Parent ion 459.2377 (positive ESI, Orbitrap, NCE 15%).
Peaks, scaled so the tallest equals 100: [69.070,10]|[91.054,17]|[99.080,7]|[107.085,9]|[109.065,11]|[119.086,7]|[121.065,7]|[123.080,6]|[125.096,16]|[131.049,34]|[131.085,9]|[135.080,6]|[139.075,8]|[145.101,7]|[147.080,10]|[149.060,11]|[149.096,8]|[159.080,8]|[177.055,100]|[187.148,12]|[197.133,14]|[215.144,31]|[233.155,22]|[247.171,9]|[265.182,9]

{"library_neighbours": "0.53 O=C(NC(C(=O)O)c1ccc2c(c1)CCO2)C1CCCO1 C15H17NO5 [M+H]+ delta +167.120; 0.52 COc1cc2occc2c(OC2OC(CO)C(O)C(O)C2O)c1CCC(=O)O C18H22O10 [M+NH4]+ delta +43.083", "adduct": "[M+H]+", "neutral_mass": "458.2305", "candidate_formulas": "C26H34O7 (-0.1 ppm), C22H39ClN4S2 (-0.1 ppm), C17H28F2N10O3 (-2.1 ppm); 73 CHNOPSFCl formulas within 5 ppm", "formula": "C26H34O7", "fragments": "215.144 C15H19O+, 177.055 C10H9O3+, 131.049 C9H7O+", "diagnostic_ions": "69.070 = prenyl cation", "class": "Lipids and lipid-like molecules > Fatty Acyls > Fatty acids and conjugates", "name": "fumagillin", "smiles": "COC1C(OC(=O)C=CC=CC=CC=CC(=O)O)CCC2(CO2)C1C1(C)OC1CC=C(C)C", "main_family": "Trichocomaceae"}
